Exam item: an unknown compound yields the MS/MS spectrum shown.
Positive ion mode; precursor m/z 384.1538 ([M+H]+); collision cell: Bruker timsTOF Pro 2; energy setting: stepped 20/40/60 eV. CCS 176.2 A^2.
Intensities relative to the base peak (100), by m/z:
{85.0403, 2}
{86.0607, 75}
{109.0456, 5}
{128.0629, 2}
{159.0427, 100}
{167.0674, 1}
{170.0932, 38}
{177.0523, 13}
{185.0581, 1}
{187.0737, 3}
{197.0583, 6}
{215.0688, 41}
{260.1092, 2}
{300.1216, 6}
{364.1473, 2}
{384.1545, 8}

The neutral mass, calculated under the [M+H]+ assumption, is 384.1538 - 1.0073 = 383.1465 Da.
Accurate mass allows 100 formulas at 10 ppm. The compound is C18H20F3N3O3 (+2.2 ppm, 9 rings plus double bonds).
Can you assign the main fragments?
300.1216 C15H17F3NO2+, loss of C3H4N2O
215.0688 C11H10F3O+, loss of C7H11N3O2
197.0583 C11H8F3+, loss of C7H13N3O3
159.0427 C8H6F3+, loss of C10H15N3O3
86.0607 C4H8NO+, loss of C14H13F3N2O2
Matched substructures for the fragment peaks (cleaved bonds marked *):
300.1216 *C1COCCN1C(=O)CCCc1cccc(C(F)(F)F)c1
215.0688 *C(=O)CCCc1cccc(C(F)(F)F)c1
159.0427 *Cc1cccc(C(F)(F)F)c1
86.0607 *C1COCCN1*
Identified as Cc1noc(C2COCCN2C(=O)CCCc2cccc(C(F)(F)F)c2)n1 (molecular formula C18H20F3N3O3).
